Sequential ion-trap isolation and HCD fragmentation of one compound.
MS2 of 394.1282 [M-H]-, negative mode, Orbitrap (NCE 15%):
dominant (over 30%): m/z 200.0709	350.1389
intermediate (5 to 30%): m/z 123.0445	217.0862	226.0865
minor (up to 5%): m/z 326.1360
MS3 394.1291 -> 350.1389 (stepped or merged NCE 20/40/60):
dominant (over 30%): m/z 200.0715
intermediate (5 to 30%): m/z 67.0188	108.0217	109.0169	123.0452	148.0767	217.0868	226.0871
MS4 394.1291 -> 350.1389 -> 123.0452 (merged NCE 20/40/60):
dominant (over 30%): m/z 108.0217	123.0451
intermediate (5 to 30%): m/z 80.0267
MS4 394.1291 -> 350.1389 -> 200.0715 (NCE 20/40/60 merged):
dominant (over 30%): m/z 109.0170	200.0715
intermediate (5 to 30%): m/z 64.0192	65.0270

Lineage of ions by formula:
C22H20NO6- -(CO2)-> C21H20NO4- -(C9H10O2)-> C12H10NO2-
Q: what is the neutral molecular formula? C22H21NO6
Proposed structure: COc1ccc2c(C)c(CCC(=O)NC(C(=O)O)c3ccccc3)c(=O)oc2c1
Compound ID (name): 2-[3-(7-METHOXY-4-METHYL-2-OXO-2H-CHROMEN-3-YL)PROPANAMIDO]-2-PHENYLACETIC ACID
